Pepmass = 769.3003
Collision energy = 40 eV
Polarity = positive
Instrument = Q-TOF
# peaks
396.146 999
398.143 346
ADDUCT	[2M+Na]+
FORMULA	C20H24ClN3O2
